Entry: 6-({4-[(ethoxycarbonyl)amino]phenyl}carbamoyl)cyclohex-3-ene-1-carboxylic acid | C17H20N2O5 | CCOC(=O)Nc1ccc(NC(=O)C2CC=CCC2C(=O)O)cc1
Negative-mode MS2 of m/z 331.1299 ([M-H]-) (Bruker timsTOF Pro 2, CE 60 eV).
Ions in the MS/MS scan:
W below 5%: 79.0554 [C6H7-], 161.0362 [C8H5N2O2-], 170.0960, 179.0825 [C9H11N2O2-]
M 5-30%: 105.0460 [C6H5N2-], 107.0512 [C7H7O-], 133.0298 [C8H5O2-], 159.0203 [C8H3N2O2-], 187.0508 [C10H7N2O2-], 213.0665 [C12H9N2O2-], 241.0993 [C14H13N2O2-]
S above 30% of base peak: 106.0537 [C6H6N2-], 133.0407 [C7H5N2O-]
CCS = 188.2
